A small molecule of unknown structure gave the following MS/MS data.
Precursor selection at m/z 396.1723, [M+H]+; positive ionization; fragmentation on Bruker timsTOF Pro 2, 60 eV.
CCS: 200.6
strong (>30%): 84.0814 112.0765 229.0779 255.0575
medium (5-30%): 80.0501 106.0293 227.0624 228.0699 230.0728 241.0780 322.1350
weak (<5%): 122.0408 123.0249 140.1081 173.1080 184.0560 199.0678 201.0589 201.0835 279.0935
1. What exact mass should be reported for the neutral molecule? 395.1645
2. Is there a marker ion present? 84.0814 = tetrahydropyridinium (piperidine type)
3. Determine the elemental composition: C22H22FN3O3
4. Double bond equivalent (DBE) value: 13
5. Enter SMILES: CCC(=O)N1CCCC(C(=O)Nc2ccc3nc(-c4ccc(F)cc4)oc3c2)C1
6. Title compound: N-[2-(4-fluorophenyl)-1,3-benzoxazol-6-yl]-1-propanoylpiperidine-3-carboxamide
